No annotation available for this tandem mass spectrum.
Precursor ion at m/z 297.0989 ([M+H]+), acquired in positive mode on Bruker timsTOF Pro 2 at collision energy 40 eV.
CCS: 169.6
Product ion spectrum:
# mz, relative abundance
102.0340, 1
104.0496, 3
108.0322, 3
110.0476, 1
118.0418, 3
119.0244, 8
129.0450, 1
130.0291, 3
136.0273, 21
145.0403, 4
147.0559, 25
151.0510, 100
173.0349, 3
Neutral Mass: 296.0909
Precursor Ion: C15H13N4O3+
Formula: C15H12N4O3
Smiles: COc1ccc(NC(=O)c2n[nH]c(=O)c3ccccc23)cn1
